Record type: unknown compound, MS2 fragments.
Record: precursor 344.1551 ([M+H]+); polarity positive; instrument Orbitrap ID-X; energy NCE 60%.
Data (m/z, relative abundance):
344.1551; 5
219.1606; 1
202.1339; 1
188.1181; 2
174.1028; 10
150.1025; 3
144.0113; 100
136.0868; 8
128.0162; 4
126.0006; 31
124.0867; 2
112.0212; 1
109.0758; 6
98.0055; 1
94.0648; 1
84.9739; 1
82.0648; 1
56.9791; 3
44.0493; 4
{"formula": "C17H21N5OS", "name": "4,5-dimethyl-6-[5-(2-methyl-1,3-thiazole-4-carbonyl)-octahydropyrrolo[3,4-c]pyrrol-2-yl]pyrimidine", "smiles": "c1nc(C)c(C)c(N2CC3CN(C(=O)c4csc(C)n4)CC3C2)n1"}
